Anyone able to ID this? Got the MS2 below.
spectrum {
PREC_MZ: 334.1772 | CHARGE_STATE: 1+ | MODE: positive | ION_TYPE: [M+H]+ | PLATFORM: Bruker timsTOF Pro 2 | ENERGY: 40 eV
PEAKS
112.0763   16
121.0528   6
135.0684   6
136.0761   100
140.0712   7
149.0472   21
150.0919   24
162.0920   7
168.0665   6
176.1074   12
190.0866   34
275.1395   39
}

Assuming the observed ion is [M+H]+, M is 334.1772 - 1.0073 = 333.1699 Da.
Tolerance 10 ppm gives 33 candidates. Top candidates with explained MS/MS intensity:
C17H23N3O4 +3.2 ppm, 100%
C11H24N7O3P +6.3 ppm, 88%
C10H20FN9O3 +7.8 ppm, 100%
C22H23NO2 -8.9 ppm, 84%
Equal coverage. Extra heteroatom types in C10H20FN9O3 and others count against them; C17H23N3O4 stands (+3.2 ppm, RDBE 8).
Subformula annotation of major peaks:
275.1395 C15H19N2O3+, loss of C2H5NO
190.0866 C11H12NO2+, loss of C6H12N2O2
150.0919 C9H12NO+, loss of C8H12N2O3
149.0472 C8H7NO2+, loss of C9H17N2O2
136.0761 C8H10NO+, loss of C9H14N2O3
Pretty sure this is CCN(CC(=O)NC)C(=O)C1CC(=O)N(c2ccc(OC)cc2)C1 - formula checks out as C17H23N3O4.
